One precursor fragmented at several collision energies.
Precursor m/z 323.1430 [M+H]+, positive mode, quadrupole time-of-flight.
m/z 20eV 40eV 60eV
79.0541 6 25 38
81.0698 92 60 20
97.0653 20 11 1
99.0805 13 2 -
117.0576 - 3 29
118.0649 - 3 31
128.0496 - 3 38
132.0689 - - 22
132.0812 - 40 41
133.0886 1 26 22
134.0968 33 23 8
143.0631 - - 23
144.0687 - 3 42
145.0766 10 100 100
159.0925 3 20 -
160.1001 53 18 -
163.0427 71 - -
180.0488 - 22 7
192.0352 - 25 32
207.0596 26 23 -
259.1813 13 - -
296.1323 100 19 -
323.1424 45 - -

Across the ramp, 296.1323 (C15H22NO3S+) is the base peak at the low end and 145.0766 (C9H9N2+) at the high end.
- Fragment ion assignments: 296.1323 C15H22NO3S+; 207.0596 C10H11N2OS+; 192.0352 C9H8N2OS+; 180.0488 C9H10NOS+; 163.0427 C6H11O3S+; 160.1001 C10H12N2+; 159.0925 C10H11N2+; 145.0766 C9H9N2+
- Which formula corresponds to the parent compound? C16H22N2O3S
- Structure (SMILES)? CC(C)(C#N)c1ccc(NS(=O)(=O)CC2CCCCO2)cc1
